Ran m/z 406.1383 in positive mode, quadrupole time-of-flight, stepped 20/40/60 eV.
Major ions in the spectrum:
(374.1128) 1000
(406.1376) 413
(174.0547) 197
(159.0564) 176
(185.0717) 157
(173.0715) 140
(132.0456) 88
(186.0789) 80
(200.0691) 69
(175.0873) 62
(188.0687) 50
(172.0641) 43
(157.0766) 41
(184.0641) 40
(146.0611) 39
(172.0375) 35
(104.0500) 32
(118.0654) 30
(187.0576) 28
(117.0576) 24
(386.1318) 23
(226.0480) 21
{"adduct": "[M+H]+", "neutral_losses": "CH4O (methanol) to 374.1128", "formula": "C20H18F3N3O3", "smiles": "c1cc(C(F)(F)F)ccc1N1CCC(Nc2ccc3oc(COC)nc3c2)C1=O"}
